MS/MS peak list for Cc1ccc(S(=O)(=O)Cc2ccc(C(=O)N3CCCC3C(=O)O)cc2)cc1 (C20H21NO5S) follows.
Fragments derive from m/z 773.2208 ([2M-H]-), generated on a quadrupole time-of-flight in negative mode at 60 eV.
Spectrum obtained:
Small peaks, up to 5% at m/z 156.026.
Mid-size peaks, 5 to 30% at m/z 154.010, 342.117.
Big peaks, over 30% at m/z 155.017.
Collision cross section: 259.4
